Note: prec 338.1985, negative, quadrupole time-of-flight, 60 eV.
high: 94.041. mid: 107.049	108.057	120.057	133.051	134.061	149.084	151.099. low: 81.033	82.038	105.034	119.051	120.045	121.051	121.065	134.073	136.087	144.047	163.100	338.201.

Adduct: [M-H]-
Neutral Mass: 339.2059
Precursor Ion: C19H24N5O-
Fragments: 151.099 C7H11N4-; 149.084 C7H9N4-; 120.057 C6H6N3-; 107.049 C7H7O-; 94.041 C4H4N3-
Formula: C19H25N5O
Rdbe: 10
Groups: amide, tertiary amine, benzene ring, piperidine, pyrrolidine
Smiles: O=C(c1ccccc1)N1CCC(CN2CCC(c3nnc[nH]3)CC2)C1
